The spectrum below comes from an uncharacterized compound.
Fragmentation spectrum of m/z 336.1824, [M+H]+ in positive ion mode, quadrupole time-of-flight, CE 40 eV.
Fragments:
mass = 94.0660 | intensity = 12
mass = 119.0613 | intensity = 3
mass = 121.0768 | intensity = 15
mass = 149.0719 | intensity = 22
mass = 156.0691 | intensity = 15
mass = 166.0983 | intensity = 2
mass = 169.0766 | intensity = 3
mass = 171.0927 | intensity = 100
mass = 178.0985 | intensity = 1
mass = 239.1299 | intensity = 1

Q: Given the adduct [M+H]+, what is the neutral mass? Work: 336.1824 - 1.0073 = 335.1751 Da.
Neutral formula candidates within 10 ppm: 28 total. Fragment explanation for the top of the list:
C19H21N5O +1.5 ppm, 100%
C16H22FN5O2 -1.9 ppm, 99%
C17H26N3O2P -3.4 ppm, 99%
Consensus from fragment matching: C19H21N5O (+1.5 ppm error, RDBE 12).
Consistent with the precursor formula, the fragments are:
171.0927 C11H11N2+, loss of C8H11N3O
169.0766 C11H9N2+, loss of C8H13N3O
156.0691 C10H8N2+, loss of C9H14N3O
149.0719 C8H9N2O+, loss of C11H13N3
121.0768 C7H9N2+, loss of C12H13N3O
119.0613 C7H7N2+, loss of C12H15N3O
Annotation: CCNc1cc(C(=O)N2CCCC2c2nc3ccccc3[nH]2)ccn1, C19H21N5O
Remember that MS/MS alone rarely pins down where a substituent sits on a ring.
